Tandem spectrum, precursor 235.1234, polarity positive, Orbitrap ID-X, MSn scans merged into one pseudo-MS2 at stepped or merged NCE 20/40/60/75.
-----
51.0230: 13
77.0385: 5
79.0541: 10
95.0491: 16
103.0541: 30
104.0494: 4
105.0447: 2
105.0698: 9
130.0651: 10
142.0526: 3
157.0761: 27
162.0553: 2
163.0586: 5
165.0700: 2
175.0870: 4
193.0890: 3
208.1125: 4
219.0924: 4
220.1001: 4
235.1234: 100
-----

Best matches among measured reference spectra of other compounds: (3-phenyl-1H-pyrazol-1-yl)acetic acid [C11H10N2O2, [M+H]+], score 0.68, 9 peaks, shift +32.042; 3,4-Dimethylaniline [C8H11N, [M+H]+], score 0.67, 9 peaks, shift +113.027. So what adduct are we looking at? [M+H]+. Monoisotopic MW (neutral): 234.1157. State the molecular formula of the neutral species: C16H14N2. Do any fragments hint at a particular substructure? 77.0385 = phenyl. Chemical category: Benzodiazines. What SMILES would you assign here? Cc1cc2ncc(-c3ccccc3)nc2cc1C. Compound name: 6,7-Dimethyl-2-phenylquinoxaline.
